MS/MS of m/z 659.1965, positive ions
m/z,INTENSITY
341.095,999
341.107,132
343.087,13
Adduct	[2M+Na]+
Neutral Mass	318.1038
Formula	C16H18N2O3S
Rdbe	9
Instrument	Bruker timsTOF Pro 2
Collision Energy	40 eV
Ccs	241.3
